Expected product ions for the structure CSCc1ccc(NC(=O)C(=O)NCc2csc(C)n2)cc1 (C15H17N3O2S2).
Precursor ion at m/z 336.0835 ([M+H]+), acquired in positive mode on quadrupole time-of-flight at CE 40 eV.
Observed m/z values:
ProductMz	Abundance
70.996	13
106.066	10
112.022	100
132.045	25
152.053	3
